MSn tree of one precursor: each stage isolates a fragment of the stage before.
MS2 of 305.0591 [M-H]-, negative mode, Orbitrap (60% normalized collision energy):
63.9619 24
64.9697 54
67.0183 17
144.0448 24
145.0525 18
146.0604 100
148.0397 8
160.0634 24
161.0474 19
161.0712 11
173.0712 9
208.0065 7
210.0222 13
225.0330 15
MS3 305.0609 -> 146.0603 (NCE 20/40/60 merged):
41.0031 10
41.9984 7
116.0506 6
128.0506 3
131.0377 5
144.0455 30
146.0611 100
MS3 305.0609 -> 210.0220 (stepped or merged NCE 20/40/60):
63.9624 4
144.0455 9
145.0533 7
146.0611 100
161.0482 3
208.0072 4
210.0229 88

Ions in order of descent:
C14H13N2O4S- -(C5H5NO3S)-> C9H8NO-
C14H13N2O4S- -(C5H5NO)-> C9H8NO3S-
FORMULA	C14H14N2O4S
SMILES	c12ccc(S(=O)(=O)NCc3ccco3)cc1CCC(=O)N2
